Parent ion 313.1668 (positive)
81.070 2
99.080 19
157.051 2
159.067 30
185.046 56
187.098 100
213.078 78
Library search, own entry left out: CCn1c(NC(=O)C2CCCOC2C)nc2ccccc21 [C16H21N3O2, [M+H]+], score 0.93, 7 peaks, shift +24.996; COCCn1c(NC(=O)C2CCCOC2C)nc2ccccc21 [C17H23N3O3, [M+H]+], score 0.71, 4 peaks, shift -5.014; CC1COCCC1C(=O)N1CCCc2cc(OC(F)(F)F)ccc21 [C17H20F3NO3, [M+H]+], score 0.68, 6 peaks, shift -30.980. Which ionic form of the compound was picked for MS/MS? [M+H]+. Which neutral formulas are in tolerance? C17H20N4O2 (+2.9 ppm), C13H25FO7 (+3.5 ppm), C10H17FN10O (+7.8 ppm), C14H24N4O2S (-7.9 ppm), C14H30ClO3P (-8.3 ppm); 31 CHNOPSFCl formulas within 10 ppm. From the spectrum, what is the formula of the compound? C17H20N4O2. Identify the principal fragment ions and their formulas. 213.078 C11H9N4O+; 187.098 C10H11N4+; 185.046 C9H5N4O+; 159.067 C8H7N4+; 99.080 C6H11O+. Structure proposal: CCn1c(NC(=O)C2CCCOC2C)nc2cc(C#N)ccc21. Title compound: N-(5-cyano-1-ethyl-1H-1,3-benzodiazol-2-yl)-2-methyloxane-3-carboxamide. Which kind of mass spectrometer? Bruker timsTOF Pro 2. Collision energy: 40 eV. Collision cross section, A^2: 177.2.
